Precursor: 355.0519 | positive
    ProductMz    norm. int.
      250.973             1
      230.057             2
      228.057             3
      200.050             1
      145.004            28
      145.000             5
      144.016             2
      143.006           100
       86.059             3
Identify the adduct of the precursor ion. [M+NH4]+
Which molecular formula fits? C12H13ClFNO5S
Substructures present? carboxylic acid, sulfonamide, benzene ring, morpholine, aryl fluoride, aryl chloride
2D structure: O=C(O)C1COCCN1S(=O)(=O)Cc1c(F)cccc1Cl
Instrument: Bruker timsTOF Pro 2
Collision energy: 40 eV
Collision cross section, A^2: 171.5
